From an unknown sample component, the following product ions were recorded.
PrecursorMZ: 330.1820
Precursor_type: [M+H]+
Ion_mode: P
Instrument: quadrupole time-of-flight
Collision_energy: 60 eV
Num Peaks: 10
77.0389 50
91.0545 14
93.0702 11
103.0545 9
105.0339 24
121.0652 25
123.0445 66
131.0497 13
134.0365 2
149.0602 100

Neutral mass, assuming [M+H]+: 330.1820 - 1.0073 = 329.1747 Da.
A 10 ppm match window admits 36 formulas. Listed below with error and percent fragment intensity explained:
C11H23N9OS +0.3 ppm, 100%
C15H24FN3O4 -1.1 ppm, 100%
C18H23N3O3 +2.4 ppm, 100%
Candidate C18H23N3O3 preferred (+2.4 ppm, RDBE 9); candidates such as C11H23N9OS achieve the same coverage only with more heteroatom kinds.
Peak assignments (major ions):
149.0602 C9H9O2+, loss of C9H15N3O
123.0445 C7H7O2+, loss of C11H17N3O
121.0652 C8H9O+, loss of C10H15N3O2
105.0339 C7H5O+, loss of C11H19N3O2
77.0389 C6H5+, loss of C12H19N3O3; phenyl
Match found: C18H23N3O3 / Cc1cnn(CC2CN(Cc3ccc4c(c3)OCCO4)CCO2)c1
